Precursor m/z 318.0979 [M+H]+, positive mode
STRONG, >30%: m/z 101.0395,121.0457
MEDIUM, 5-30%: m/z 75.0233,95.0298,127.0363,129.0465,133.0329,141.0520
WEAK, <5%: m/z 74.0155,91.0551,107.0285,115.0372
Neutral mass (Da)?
317.0897
Formulas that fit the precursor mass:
C9H21ClFN5S2 (-1.5 ppm), C14H17F2NO3S (+2.8 ppm), C15H10F3N5 (+5.7 ppm), C16H16ClN3O2 (-7.8 ppm); 54 CHNOPSFCl formulas within 10 ppm
Best-fit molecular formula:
C14H17F2NO3S
What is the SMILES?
N(CC1CCS(=O)(=O)C1)C(=O)CCc1cc(F)ccc1F
Instrument:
Bruker timsTOF Pro 2
CE:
60 eV
CCS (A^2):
166.4
